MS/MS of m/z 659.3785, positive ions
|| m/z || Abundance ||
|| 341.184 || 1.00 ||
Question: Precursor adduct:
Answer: [2M+Na]+
Question: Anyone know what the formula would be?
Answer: C18H26N2O3
Question: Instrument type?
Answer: Bruker timsTOF Pro 2
Question: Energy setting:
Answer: 40 eV
Question: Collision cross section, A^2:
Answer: 253.2
